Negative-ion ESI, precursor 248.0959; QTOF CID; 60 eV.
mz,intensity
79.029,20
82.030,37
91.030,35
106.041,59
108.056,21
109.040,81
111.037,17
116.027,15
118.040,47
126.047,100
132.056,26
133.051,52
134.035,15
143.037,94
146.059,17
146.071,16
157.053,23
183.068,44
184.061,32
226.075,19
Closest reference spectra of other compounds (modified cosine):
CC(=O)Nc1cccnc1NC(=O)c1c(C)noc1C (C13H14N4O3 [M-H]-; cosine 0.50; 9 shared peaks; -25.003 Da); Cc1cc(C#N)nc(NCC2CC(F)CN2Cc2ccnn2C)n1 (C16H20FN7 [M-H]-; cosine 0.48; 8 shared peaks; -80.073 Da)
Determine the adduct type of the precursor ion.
[M-H]-
Possible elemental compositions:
C11H12FN5O (+2.4 ppm), C9H17FN3O2P (-4.3 ppm), C10H17ClFN3O (-5.0 ppm), C5H14F3N5O3 (-6.8 ppm); 12 CHNOPSFCl formulas within 10 ppm
Which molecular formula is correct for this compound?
C11H12FN5O
Inferred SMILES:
Cc1cc(=O)[nH]c(CNc2ncnc(C)c2F)n1
